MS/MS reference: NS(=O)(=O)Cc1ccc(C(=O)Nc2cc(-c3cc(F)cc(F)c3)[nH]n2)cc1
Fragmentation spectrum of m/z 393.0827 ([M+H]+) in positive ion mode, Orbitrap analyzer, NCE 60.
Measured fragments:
tall, over 30%: 118.0411	90.0462 | medium, 5 to 30%: 295.0917	284.0996 [C16H12F2N3+]	89.0384 [C7H5+]	66.0462	198.0216 [C8H8NO3S+] | short, up to 5%: 222.0472 [C10H6F2N3O+]	91.0540 [C7H7+]	151.0352	122.0361	208.0680	92.0619	195.0600	133.0283
